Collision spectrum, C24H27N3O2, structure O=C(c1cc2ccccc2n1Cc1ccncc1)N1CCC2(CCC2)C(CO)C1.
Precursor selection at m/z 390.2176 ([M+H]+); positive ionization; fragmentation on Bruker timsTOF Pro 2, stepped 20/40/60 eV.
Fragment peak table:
  93.058 3%
  156.138 6%
  180.080 4%
  205.077 3%
  206.084 14%
  207.091 19%
  217.076 2%
  218.085 2%
  233.071 4%
  234.079 46%
  235.087 100%
  390.217 82%
Ion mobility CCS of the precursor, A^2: 201.6
